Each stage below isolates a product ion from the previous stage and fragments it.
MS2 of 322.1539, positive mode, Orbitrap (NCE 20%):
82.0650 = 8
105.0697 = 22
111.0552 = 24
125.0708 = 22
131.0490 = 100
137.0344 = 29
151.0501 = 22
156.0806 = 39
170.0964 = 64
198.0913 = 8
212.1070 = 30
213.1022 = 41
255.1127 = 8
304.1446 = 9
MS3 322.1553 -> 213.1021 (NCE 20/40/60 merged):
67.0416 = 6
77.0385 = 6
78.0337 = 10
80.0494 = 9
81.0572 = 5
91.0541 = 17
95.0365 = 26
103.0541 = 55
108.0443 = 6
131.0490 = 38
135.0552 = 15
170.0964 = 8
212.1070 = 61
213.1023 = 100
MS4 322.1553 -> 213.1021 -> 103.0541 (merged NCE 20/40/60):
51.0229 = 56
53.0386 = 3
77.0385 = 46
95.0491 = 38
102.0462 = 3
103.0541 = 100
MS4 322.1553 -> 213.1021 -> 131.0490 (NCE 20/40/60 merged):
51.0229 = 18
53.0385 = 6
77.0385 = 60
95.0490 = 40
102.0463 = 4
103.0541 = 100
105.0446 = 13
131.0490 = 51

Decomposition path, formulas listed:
C19H20N3O2+ -(C6H7NO)-> C13H13N2O+ -(C5H6N2O)-> C8H7+
C19H20N3O2+ -(C6H7NO)-> C13H13N2O+ -(C4H6N2)-> C9H7O+
Adduct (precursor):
[M+H]+
Best-fit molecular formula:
C19H19N3O2
Proposed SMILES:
COc1ncccc1NC(=O)CC(c1ccccc1)n1cccc1
